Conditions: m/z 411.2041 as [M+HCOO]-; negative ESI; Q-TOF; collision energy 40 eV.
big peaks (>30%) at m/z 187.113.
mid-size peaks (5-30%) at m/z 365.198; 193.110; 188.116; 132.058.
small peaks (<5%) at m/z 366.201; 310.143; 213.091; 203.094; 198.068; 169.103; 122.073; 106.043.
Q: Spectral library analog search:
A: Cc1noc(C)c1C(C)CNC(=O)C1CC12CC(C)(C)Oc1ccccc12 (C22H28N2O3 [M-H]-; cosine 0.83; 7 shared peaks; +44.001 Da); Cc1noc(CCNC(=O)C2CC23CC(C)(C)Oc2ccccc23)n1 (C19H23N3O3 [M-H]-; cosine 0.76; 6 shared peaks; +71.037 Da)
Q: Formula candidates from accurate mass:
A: C12H28FN8O2P (+0.6 ppm), C21H26N4O2 (+0.9 ppm), C11H27FN10OS (-4.1 ppm), C13H27FN6O5 (+8.7 ppm); 40 CHNOPSFCl formulas within 10 ppm
Q: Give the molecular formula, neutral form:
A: C21H26N4O2
Q: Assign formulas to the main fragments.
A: 365.198 C21H25N4O2-; 187.113 C13H15O-; 132.058 C7H6N3-
Q: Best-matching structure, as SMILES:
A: CC1(C)CC2(CC2C(=O)NCc2nnc3n2CCCC3)c2ccccc2O1
